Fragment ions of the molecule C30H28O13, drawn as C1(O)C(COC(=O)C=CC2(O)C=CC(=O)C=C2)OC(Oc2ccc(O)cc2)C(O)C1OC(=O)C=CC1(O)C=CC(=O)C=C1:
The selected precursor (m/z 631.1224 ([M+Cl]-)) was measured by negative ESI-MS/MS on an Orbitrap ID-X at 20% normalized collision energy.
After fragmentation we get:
68.9980,73 "C3HO2-" / 87.0087,56 "C3H3O3-" / 108.0217,64 "C6H4O2-" / 109.0294,337 "C6H5O2-" / 135.0453,48 "C8H7O2-" / 161.0243,815 "C9H5O3-" / 179.0347,999 "C9H7O4-" / 305.0655,75 / 323.0750,394 / 375.0692,209 / 415.1005,792 / 433.1111,139 / 485.1062,630 / 595.1425,338 "C30H27O13-" / 631.1179,176
